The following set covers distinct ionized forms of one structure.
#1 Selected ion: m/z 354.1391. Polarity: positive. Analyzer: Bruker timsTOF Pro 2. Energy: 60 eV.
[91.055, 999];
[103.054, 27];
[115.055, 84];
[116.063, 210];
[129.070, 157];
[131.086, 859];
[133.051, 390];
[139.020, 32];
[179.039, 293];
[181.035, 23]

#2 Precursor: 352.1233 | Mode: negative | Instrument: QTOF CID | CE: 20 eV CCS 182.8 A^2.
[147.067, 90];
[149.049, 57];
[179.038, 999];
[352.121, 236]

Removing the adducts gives 353.1318 from 354.1391 as [M+H]+; 353.1306 from 352.1233 as [M-H]-.
Suggest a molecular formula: C18H19N5OS. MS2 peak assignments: from the [M-H]- precursor, 179.038 C7H7N4S-. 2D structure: Cn1ncc2c(SCC(=O)NC3CCCc4ccccc43)ncnc21.
